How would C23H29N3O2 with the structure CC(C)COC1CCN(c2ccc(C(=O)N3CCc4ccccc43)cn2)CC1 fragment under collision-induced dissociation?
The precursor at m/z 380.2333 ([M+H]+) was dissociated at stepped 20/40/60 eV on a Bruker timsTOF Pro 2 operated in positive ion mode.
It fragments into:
- (380.2345 100)
- (252.1135 85)
- (306.1607 52)
- (135.0562 31)
- (278.1288 12)
- (189.1027 8)
- (161.0719 8)
- (133.0407 8)
- (160.1002 7)
- (106.0297 7)
- (223.0869 6)
- (106.0533 5)
- (78.0343 5)
- (132.0691 5)
- (146.0609 4)
- (131.0613 3)
- (261.1600 3)
- (118.0660 3)
- (128.0503 3)
- (82.0291 3)
CCS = 205.6
